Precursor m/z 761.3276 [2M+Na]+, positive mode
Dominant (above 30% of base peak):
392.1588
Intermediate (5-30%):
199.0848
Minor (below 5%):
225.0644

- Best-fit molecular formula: C20H23N3O4
- Which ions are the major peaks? 392.1588 C20H23N3NaO4+, 199.0848 C10H12N2NaO+
- What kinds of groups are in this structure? ester, amide, lactam, methoxy, benzene ring
- Suggested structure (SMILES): O=C(OC)c1c(CC)[nH]c(C(=O)Nc2ccccc2N2CCCC2=O)c1C
- Proper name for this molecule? methyl 2-ethyl-4-methyl-5-{[2-(2-oxopyrrolidin-1-yl)phenyl]carbamoyl}-1H-pyrrole-3-carboxylate
- MS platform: Bruker timsTOF Pro 2
- Which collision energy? 20/40/60 eV combined
- Collision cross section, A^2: 275.3
